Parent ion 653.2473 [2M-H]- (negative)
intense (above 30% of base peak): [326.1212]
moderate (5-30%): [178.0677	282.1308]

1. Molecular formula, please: C19H18FNO3
2. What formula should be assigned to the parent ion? C38H35F2N2O6-
3. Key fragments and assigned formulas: 178.0677 C10H9FNO-
4. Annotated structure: O=C(O)C(Cc1ccccc1)NC(=O)C1CC1c1ccc(F)cc1
5. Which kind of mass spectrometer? Bruker timsTOF Pro 2
6. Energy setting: 20/40/60 eV combined
7. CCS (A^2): 247.4
